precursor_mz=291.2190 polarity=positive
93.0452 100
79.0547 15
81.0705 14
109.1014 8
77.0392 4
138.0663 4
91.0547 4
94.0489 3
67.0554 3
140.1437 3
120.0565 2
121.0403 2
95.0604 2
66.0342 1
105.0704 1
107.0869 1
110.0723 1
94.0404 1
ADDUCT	[M+H]+
NEUTRAL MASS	290.2107
FORMULA	C16H26N4O
FRAGMENTS	138.0663 C6H8N3O+, 109.1014 C8H13+, 93.0452 C5H5N2+, 81.0705 C6H9+, 79.0547 C6H7+
SMILES	Cc1nccc(C(=O)NCC2(N(C)C)CCCCCC2)n1
INSTRUMENT	Bruker timsTOF Pro 2
COLLISION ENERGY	60 eV
